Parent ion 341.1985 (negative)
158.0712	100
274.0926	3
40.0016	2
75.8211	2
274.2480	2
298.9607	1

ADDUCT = [M-H]-
FORMULA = C19H26N4O2
FRAGMENTS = 158.0712 C9H8N3-
SMILES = CC(C)n1nc(-c2ccccc2)cc1NC(=O)NC1CCCCC1O
INSTRUMENT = Bruker timsTOF Pro 2
COLLISION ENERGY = 40 eV
CCS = 204.6
